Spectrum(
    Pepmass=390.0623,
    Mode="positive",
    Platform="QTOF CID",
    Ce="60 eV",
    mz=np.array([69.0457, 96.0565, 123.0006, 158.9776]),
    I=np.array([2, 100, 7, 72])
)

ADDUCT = [M+H]+
FORMULA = C16H13Cl2N7O
SMILES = Cn1ncnc1Cn1cnc2c(cnn2Cc2ccc(Cl)cc2Cl)c1=O
